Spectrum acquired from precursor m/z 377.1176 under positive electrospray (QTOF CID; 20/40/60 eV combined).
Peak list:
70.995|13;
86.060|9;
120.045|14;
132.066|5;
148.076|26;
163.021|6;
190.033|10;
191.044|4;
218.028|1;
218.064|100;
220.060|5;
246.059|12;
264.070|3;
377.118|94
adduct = [M+H]+
neutral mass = 376.1093
formula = C18H20N2O5S
fragments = 246.059 C13H12NO2S+, 218.064 C12H12NOS+, 190.033 C10H8NOS+
rdbe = 10
smiles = CCOc1ccc(-c2nc(CC(=O)N3CCOC(C(=O)O)C3)cs2)cc1
